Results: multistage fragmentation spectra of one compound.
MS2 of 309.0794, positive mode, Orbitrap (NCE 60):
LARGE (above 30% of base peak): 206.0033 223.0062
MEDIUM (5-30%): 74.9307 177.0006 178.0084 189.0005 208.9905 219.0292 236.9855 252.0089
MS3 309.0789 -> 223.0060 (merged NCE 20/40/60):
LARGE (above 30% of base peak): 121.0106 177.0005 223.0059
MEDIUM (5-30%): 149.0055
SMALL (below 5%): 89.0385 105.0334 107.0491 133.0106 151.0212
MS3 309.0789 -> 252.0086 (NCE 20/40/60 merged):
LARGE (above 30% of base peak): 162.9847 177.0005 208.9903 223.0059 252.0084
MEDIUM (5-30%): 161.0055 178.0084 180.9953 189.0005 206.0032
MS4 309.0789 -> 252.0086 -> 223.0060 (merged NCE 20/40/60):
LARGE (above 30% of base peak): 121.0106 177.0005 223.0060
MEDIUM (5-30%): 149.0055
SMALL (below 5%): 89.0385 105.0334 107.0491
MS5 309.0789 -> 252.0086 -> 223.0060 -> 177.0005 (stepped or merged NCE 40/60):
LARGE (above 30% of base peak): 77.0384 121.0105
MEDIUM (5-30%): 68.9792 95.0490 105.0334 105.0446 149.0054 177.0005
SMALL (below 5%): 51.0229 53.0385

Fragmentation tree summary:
C15H17O5S+ -(C5H10O)-> C10H7O4S+
C15H17O5S+ -(C4H9)-> C11H8O5S+ -(CHO)-> C10H7O4S+ -(CH2O2)-> C9H5O2S+
1. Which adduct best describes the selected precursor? [M+H]+
2. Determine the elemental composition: C15H16O5S
3. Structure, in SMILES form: COc1ccc2cc(C(=O)OC(C)C)sc(=O)c2c1OC
